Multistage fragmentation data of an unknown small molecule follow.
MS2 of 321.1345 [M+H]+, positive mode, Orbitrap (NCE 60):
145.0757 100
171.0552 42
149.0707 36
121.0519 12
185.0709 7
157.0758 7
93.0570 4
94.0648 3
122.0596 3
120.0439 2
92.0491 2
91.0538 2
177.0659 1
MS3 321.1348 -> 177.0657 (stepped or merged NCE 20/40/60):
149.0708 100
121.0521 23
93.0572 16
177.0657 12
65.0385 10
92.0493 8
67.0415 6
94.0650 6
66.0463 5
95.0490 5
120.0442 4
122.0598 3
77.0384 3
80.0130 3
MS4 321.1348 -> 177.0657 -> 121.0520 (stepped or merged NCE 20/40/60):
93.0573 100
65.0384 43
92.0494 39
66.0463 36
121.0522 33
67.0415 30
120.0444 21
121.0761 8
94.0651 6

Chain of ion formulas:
C18H17N4O2+ -(C9H8N2)-> C9H9N2O2+ -(C2H2NO)-> C7H7NO+
Formula	C18H16N4O2
Smiles	C1CC1c1ccc(=O)n(CC(=O)Nc2cccc3ncccc23)n1
